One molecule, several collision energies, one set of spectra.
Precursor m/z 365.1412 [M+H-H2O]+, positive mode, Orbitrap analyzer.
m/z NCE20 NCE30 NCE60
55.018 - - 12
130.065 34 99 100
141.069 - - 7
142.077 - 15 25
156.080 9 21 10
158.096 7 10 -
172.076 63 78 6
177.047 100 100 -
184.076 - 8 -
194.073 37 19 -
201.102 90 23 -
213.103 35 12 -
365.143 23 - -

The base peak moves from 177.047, C11H10Cl+, at the lowest energy to 130.065, C9H8N+, at the highest.
Label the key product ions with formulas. 213.103 C13H13N2O+, 201.102 C12H13N2O+, 194.073 C11H13ClN+, 177.047 C11H10Cl+, 172.076 C11H10NO+, 158.096 C11H12N+, 156.080 C11H10N+, 142.077 C11H10+. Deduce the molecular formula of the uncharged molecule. C22H23ClN2O2. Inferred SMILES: O=C(CCc1c[nH]c2ccccc12)N1CCC(O)(c2ccc(Cl)cc2)CC1. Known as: 1-[4-(4-chlorophenyl)-4-hydroxypiperidin-1-yl]-3-(1H-indol-3-yl)propan-1-one.
